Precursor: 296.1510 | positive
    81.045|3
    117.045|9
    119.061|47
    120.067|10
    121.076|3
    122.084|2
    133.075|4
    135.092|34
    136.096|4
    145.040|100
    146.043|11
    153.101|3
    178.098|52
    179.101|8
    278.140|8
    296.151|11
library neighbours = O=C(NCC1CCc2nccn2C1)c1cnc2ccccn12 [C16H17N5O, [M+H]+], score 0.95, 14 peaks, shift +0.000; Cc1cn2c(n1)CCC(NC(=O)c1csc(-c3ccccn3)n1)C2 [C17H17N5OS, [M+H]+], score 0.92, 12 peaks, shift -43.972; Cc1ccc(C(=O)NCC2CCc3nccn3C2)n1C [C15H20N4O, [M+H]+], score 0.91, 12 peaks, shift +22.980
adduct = [M+H]+
candidate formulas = C16H17N5O (+1.4 ppm), C13H18FN5O2 (-2.5 ppm), C16H25NS2 (+3.0 ppm), C15H22ClN3O (-4.8 ppm); 19 CHNOPSFCl formulas within 10 ppm
formula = C16H17N5O
fragments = 178.098 C9H12N3O+, 145.040 C8H5N2O+, 135.092 C8H11N2+, 119.061 C7H7N2+, 117.045 C7H5N2+
smiles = O=C(NCC1CCc2nccn2C1)c1cn2ccccc2n1
instrument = Bruker timsTOF Pro 2
collision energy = 40 eV
ccs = 170.4
